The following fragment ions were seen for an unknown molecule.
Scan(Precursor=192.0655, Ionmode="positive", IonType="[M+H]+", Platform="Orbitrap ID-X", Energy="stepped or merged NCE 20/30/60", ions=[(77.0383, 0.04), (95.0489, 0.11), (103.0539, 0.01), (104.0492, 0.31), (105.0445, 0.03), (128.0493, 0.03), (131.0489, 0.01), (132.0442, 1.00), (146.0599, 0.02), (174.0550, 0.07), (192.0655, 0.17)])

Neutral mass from [M+H]+: 192.0655 - 1.0073 = 191.0582 Da.
Within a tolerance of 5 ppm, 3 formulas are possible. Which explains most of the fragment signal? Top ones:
C10H9NO3 -0.1 ppm, 98%
C8H11F2NS +1.0 ppm, 3%
C5H10ClN5O +4.4 ppm, 62%
Alternative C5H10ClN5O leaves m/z 104.0492 unexplained; C10H9NO3 annotates it as C7H6N+.
C10H9NO3 explains the most fragment signal, so it is taken as the formula (-0.1 ppm, 7 rings plus double bonds).
With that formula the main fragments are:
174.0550 C10H8NO2+, loss of water (H2O)
132.0442 C8H6NO+, loss of acetic acid (C2H4O2)
104.0492 C7H6N+, loss of C3H4O3
77.0383 C6H5+, loss of C4H5NO3; phenyl
Substructure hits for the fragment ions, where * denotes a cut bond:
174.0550 *C(=O)CC1NC(=O)c2ccccc21
132.0442 *C1NC(=O)c2ccccc21
77.0383 *c1ccccc1*
The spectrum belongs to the C10H9NO3 compound N1C(=O)c2ccccc2C1CC(=O)O.
